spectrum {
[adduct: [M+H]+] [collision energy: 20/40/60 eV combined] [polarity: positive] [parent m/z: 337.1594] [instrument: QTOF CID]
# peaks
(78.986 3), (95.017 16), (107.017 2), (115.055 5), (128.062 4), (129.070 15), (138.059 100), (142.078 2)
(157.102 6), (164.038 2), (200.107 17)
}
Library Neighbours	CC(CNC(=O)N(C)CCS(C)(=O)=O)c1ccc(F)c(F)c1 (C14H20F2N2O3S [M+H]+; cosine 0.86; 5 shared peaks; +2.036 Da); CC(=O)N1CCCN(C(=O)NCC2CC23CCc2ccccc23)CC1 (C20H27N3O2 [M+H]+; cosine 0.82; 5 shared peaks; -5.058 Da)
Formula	C17H24N2O3S
Fragments	200.107 C13H14NO+, 138.059 C4H12NO2S+, 95.017 C2H7O2S+
Smiles	CN(CCS(C)(=O)=O)C(=O)NCC1CC12CCc1ccccc12
